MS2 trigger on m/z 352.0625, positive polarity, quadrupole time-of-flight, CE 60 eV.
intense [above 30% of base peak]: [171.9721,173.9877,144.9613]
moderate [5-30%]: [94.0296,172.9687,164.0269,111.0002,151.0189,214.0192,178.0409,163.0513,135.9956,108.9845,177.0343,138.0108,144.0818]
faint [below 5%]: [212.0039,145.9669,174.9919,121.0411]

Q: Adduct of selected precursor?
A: [M+H]+
Q: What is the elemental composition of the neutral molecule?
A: C16H15Cl2N3O2
Q: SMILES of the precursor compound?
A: O=C(NC1CCN(c2ccc(Cl)cc2Cl)C1)c1cccc(=O)[nH]1
